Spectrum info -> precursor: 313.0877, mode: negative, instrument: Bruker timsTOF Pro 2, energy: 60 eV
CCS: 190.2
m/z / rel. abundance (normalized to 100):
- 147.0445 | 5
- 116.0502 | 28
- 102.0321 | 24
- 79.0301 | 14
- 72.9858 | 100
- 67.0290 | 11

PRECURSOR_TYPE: [M-H]-. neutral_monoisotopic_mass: 314.0950. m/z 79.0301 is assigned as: C4H3N2-. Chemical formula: C14H14N6OS. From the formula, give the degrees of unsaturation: 11. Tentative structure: O=C(NCc1cc[nH]n1)Nc1nnc(Cc2ccccc2)s1.
